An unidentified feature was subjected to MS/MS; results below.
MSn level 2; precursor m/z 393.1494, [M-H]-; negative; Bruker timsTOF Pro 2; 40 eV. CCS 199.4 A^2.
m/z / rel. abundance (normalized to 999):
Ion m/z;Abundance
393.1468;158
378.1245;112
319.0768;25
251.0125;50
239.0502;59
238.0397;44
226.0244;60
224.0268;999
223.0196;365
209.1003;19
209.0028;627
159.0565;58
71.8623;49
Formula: C19H26N2O5S
Smiles: COc1cc(Cc2noc(C3CC(C)(C)OC3(C)C)n2)ccc1S(C)(=O)=O
